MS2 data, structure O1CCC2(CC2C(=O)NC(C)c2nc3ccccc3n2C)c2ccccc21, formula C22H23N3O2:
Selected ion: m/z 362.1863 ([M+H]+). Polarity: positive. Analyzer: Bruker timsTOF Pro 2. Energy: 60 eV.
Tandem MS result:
91.054/14 <C7H7+>
92.050/16 <C6H6N+>
115.055/24 <C9H7+>
133.076/14 <C8H9N2+>
141.071/25 <C11H9+>
144.057/22
159.092/100 <C10H11N2+>
